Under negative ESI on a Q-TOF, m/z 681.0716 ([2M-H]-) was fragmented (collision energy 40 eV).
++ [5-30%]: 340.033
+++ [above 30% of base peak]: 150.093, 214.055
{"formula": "C14H15NO5S2", "groups": "carboxylic acid; alcohol; aniline nitrogen; sulfonamide; benzene ring; thiophene", "smiles": "CC(O)CN(c1ccccc1)S(=O)(=O)c1cc(C(=O)O)cs1"}
